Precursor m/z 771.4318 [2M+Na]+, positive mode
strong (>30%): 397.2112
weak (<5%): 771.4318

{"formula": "C21H30N2O4", "precursor_ion": "C42H60N4NaO8+", "rdbe": "8", "instrument": "Bruker timsTOF Pro 2", "collision_energy": "20 eV", "ccs": "280.2"}
